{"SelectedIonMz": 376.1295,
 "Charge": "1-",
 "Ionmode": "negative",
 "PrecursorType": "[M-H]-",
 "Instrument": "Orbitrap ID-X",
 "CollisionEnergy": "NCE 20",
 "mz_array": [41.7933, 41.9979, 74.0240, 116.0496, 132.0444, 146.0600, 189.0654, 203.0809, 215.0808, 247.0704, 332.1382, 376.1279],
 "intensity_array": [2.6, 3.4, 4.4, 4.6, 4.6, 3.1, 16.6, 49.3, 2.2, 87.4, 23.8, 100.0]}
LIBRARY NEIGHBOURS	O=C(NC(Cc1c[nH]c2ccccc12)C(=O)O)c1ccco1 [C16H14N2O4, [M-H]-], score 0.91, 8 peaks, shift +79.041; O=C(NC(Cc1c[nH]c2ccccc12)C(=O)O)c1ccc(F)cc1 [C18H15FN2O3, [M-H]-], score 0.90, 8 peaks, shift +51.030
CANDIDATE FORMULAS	C14H29Cl2NO6 (-1.1 ppm), C21H19N3O4 (-2.1 ppm), C14H30ClFNO3PS (+3.0 ppm), C10H24FN5O7S (-3.4 ppm), C15H24ClN3O6 (+3.7 ppm); 51 CHNOPSFCl formulas within 5 ppm
FORMULA	C21H19N3O4
PRECURSOR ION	C21H18N3O4-
FRAGMENTS	332.1382 C20H18N3O2-; 247.0704 C12H11N2O4-; 203.0809 C11H11N2O2-; 189.0654 C10H9N2O2-; 132.0444 C8H6NO-; 116.0496 C8H6N-; 74.0240 C2H4NO2-; 41.9979 CNO-
NEUTRAL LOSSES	CO2 (carbon dioxide) to 332.1382
SMILES	O=C(CN1Cc2ccccc2C1=O)NC(Cc1c[nH]c2ccccc12)C(=O)O
